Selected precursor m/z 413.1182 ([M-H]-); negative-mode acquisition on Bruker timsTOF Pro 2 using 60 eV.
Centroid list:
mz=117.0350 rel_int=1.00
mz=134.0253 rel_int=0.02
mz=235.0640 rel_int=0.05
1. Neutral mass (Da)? 414.1249
2. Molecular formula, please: C21H22N2O5S
3. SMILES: CC1CN(S(=O)(=O)c2ccc(NC(=O)c3cc4ccccc4o3)cc2)CC(C)O1
